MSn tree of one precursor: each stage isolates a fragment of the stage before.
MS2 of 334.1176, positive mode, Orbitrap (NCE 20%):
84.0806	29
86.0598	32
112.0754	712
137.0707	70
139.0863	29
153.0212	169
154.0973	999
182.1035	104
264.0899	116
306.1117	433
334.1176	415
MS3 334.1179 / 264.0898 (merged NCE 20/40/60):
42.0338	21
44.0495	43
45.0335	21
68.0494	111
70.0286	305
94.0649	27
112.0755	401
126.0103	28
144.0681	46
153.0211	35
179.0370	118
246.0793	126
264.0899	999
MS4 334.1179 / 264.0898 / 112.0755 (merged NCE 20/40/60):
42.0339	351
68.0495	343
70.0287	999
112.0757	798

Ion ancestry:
C14H17ClN7O+, minus CH2N4 gives C13H15ClN3O+, minus C7H5ClN2 gives C6H10NO+
Adduct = [M+H]+
Formula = C14H16ClN7O
Smiles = O=C(CCCn1cnnn1)NCCn1cnc2cc(Cl)ccc21
